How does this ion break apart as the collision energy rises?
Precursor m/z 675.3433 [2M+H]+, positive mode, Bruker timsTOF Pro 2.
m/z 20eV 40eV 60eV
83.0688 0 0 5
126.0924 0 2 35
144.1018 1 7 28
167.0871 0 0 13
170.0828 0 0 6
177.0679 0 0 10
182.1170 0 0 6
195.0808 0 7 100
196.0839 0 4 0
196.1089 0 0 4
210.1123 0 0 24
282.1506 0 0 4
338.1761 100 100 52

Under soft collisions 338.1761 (C21H24NO3+) leads; under hard collisions 195.0808 (C14H11O+) leads.
Best-fit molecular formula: C21H23NO3
Structure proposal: CC1CN(C(=O)C2CC2c2ccc3ccccc3c2)CC1CC(=O)O
